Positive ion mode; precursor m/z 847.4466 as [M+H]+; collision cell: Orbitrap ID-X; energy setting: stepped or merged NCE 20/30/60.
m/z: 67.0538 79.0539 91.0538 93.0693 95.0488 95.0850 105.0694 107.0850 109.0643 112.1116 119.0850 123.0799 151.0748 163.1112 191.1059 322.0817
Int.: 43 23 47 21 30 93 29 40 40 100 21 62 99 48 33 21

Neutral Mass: 846.4415
Formula: C46H62N4O11
Fragments: 112.1116 C7H14N+, 107.0850 C8H11+, 95.0850 C7H11+, 79.0539 C6H7+, 67.0538 C5H7+
Smiles: C1(=O)NC2=C3NC4(CCN(CC(C)C)CC4)N=C3c3c(c(O)c(C)c4c3C(=O)C(C)(OC=CC(OC)C(C)C(OC(C)=O)C(C)C(O)C(C)C(O)C(C)C=CC=C1C)O4)C2=O
Name: Rifabutin
